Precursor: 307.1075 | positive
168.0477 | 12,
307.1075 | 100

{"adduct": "[M+H]+", "candidate_formulas": "C18H14N2O3 (-0.7 ppm), C15H18ClF3O (+1.3 ppm), C10H18N4O5S (+1.4 ppm), C14H18F3O2P (+1.9 ppm), C12H20Cl2N4O (-3.9 ppm); 25 CHNOPSFCl formulas within 5 ppm", "formula": "C18H14N2O3", "precursor_ion": "C18H15N2O3+", "instrument": "Orbitrap ID-X", "collision_energy": "NCE 20%"}
